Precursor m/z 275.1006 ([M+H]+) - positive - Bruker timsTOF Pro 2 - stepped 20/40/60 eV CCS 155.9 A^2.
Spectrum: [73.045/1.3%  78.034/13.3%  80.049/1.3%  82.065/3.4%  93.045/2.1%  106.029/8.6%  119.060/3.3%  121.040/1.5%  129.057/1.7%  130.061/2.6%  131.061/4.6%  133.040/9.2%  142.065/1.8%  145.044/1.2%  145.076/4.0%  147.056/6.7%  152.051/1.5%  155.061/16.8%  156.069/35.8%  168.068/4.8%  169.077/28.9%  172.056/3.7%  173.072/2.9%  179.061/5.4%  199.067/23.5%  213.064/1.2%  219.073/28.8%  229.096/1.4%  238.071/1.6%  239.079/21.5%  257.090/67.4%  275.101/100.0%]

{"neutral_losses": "H2O (water) to 257.090; H4O2 (two waters) to 239.079", "formula": "C12H13F3N2O2", "smiles": "O=C(O)c1cccnc1N1CCC(CC(F)(F)F)C1"}
